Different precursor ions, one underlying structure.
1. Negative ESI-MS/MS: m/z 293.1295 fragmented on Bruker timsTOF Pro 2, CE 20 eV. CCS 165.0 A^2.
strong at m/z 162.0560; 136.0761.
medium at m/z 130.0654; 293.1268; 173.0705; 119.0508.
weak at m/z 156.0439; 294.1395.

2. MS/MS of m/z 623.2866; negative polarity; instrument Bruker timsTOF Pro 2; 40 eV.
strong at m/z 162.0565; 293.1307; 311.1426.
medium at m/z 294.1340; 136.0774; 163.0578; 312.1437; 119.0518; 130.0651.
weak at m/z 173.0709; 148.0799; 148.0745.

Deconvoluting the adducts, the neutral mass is 312.1473 from 293.1295 as [M-H-H2O]-, 312.1469 from 623.2866 as [2M-H]-.
Formula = C18H20N2O3
Fragments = from the [2M-H]- precursor, 293.1307 C18H17N2O2-, 162.0565 C9H8NO2-, 136.0774 C8H10NO-, 130.0651 C9H8N-, 119.0518 C8H7O-
Smiles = O=C(NCCc1cccc(O)c1)NC1c2ccccc2CC1O
